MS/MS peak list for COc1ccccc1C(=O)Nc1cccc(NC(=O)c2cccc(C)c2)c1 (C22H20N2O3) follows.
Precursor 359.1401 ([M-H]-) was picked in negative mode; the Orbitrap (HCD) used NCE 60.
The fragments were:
41.9984; 58 <CNO-> | 93.0346; 22 <C6H5O-> | 103.0399; 23 | 133.0408; 100 <C7H5N2O-> | 159.0200; 86 <C8H3N2O2-> | 223.0874; 14 <C14H11N2O-> | 251.0819; 90 <C15H11N2O2-> | 253.0612; 65 <C14H9N2O3->
